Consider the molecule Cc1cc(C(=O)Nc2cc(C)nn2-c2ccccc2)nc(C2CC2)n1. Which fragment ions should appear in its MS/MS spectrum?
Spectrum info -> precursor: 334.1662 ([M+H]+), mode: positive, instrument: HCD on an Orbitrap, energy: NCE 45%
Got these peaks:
68.0492 (4), 131.0600 (50, C8H7N2+), 133.0756 (13, C8H9N2+), 135.0913 (83, C8H11N2+), 137.0705 (10), 200.0817 (100, C11H10N3O+), 316.1566 (4, C19H18N5+), 334.1661 (9, C19H20N5O+)
